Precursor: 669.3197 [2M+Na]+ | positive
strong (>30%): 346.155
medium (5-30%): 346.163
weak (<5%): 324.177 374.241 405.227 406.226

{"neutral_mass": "323.1645", "formula": "C16H22FN3O3", "precursor_ion": "C32H44F2N6NaO6+", "instrument": "Bruker timsTOF Pro 2", "collision_energy": "40 eV", "ccs": "253.9"}
